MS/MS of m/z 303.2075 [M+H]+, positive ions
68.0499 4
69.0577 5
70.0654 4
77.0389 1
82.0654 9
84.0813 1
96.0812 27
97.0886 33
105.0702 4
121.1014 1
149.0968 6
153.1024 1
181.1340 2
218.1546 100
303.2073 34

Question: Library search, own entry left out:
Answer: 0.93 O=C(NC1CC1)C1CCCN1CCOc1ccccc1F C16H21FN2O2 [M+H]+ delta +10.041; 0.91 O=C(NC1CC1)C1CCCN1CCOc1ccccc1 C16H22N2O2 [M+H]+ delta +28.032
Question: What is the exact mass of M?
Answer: 302.1994
Question: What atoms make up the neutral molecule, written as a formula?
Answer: C18H26N2O2
Question: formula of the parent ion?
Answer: C18H27N2O2+
Question: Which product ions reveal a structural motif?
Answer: 70.0654 = pyrrolinium (proline/pyrrolidine immonium)
Question: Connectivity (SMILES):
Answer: Cc1cccc(C)c1OCCN1CCCC1C(=O)NC1CC1
Question: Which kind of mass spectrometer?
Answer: Bruker timsTOF Pro 2
Question: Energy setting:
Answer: stepped 20/40/60 eV
Question: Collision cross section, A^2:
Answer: 176.4
